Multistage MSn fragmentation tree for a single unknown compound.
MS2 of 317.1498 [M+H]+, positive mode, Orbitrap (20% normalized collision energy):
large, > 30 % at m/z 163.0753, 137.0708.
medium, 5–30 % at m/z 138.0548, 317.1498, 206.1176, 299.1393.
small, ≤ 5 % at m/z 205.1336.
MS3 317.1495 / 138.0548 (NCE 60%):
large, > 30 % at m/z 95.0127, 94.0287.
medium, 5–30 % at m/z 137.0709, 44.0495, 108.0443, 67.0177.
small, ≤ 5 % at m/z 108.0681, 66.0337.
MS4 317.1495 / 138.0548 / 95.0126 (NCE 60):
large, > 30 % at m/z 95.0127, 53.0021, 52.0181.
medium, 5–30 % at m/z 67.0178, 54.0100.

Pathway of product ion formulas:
C17H21N2O4+, minus C10H13NO2 gives C7H8NO2+, minus C2H5N gives C5H3O2+
{"formula": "C17H20N2O4", "smiles": "CCCOc1cccc(C(=O)NCCNC(=O)c2ccco2)c1"}
